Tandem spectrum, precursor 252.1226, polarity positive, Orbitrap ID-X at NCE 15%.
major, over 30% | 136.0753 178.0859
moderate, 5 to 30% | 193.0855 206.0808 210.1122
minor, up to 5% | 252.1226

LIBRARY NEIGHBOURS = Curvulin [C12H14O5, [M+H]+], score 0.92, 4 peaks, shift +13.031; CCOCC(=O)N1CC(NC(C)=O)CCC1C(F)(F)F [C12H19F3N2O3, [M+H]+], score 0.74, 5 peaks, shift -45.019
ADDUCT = [M+H]+
NEUTRAL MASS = 251.1158
FORMULA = C13H17NO4
CLASS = Amino acids, peptides, and analogues
GROUPS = ester; amide; phenol; benzene ring
SMILES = CCOC(=O)C(Cc1ccc(O)cc1)NC(C)=O
